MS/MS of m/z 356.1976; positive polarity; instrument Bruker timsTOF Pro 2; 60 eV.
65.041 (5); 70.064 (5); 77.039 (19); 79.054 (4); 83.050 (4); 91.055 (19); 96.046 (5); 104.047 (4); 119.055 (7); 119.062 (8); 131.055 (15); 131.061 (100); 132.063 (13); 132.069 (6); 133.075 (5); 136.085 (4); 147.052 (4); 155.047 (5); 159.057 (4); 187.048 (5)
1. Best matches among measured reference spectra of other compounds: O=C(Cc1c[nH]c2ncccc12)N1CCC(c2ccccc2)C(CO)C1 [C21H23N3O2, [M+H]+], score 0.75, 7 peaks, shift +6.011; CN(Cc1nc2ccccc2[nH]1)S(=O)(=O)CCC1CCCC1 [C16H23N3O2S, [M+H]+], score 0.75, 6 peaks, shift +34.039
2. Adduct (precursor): [M+H]+
3. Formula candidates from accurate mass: C13H25N9OS (+0.1 ppm), C11H27FN7O3P (+1.7 ppm), C20H25N3O3 (+2.1 ppm), C18H22FN7 (-4.9 ppm), C15H25F4N3O2 (+5.7 ppm); 42 CHNOPSFCl formulas within 10 ppm
4. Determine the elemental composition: C20H25N3O3
5. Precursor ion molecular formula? C20H26N3O3+
6. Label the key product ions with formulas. 131.061 C8H7N2+; 91.055 C7H7+; 77.039 C6H5+
7. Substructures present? amide; benzene ring
8. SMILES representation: CCOC1CC(N(C)C(=O)Cn2c(=O)cnc3ccccc32)C12CCC2
